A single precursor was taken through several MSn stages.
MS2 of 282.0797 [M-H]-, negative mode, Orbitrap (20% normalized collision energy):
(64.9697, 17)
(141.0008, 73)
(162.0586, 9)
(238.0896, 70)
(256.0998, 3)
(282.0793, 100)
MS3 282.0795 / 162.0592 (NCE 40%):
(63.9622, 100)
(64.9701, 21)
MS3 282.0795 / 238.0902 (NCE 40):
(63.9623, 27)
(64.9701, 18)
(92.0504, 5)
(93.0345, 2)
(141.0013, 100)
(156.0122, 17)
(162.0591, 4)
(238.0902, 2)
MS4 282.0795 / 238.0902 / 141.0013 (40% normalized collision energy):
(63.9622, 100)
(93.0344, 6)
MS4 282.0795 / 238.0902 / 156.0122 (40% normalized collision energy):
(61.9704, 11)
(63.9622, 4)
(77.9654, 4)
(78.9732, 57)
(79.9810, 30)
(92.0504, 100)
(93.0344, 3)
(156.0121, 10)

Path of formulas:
C13H16NO4S-, minus C7H4O2 gives C6H12NO2S-
C13H16NO4S-, minus CO2 gives C12H16NO2S-, minus C6H11N gives C6H5O2S-
C13H16NO4S-, minus CO2 gives C12H16NO2S-, minus C6H10 gives C6H6NO2S-
1. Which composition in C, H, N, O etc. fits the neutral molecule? C13H17NO4S
2. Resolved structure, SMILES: CC1CCCN(S(=O)(=O)c2ccc(C(=O)O)cc2)C1
3. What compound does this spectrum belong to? 4-[(3-methylpiperidin-1-yl)sulfonyl]benzoic acid
